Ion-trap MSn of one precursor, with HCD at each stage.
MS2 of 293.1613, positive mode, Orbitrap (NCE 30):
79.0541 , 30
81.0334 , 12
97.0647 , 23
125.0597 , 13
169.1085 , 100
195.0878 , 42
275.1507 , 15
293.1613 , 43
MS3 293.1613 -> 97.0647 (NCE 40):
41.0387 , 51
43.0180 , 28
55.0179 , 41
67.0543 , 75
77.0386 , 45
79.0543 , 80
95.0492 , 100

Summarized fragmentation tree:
C14H21N4O3+ -(C8H12N4O2)-> C6H9O+
- How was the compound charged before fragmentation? [M+H]+
- Anyone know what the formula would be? C14H20N4O3
- Can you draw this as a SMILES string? O=C(C1CC2CCC1O2)N1CCC(c2n[nH]c(=O)[nH]2)CC1
